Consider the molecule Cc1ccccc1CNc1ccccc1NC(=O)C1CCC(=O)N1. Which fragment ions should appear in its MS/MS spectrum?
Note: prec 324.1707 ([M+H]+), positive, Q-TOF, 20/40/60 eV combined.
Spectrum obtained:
[105.0706,100] <C8H9+>
[77.0389,9] <C6H5+>
[79.0544,8] <C6H7+>
[213.1393,6] <C14H17N2+>
[103.0549,6] <C8H7+>
[306.1597,5] <C19H20N3O+>
[324.1712,4] <C19H22N3O2+>
[289.1336,2] <C19H17N2O+>
